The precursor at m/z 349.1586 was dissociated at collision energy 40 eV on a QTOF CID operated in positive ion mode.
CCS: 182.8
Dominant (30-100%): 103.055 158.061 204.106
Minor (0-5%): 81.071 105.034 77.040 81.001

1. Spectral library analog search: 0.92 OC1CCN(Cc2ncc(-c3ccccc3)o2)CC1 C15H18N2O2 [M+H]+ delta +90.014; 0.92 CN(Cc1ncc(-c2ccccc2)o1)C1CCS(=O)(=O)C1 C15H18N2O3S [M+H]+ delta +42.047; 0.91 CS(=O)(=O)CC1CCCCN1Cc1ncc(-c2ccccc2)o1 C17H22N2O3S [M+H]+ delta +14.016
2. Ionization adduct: [M+H]+
3. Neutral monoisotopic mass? 348.1508
4. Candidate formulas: C18H24N2O3S (+1.6 ppm), C9H25ClN6O6 (-3.1 ppm), C15H22F2N2O5 (+4.7 ppm); 68 CHNOPSFCl formulas within 10 ppm
5. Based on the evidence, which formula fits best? C18H24N2O3S
6. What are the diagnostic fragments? 77.040 = phenyl
7. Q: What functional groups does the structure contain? sulfone, tertiary amine, benzene ring
8. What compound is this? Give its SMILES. CN(Cc1ncc(-c2ccccc2)o1)C1CCCCC1S(C)(=O)=O
9. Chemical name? 2-methanesulfonyl-N-methyl-N-[(5-phenyl-1,3-oxazol-2-yl)methyl]cyclohexan-1-amine
